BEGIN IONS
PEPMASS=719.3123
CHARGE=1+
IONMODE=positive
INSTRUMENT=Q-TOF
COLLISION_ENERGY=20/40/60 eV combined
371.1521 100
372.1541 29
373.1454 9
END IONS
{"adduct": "[2M+Na]+", "formula": "C17H24N4O2S", "rdbe": "8"}
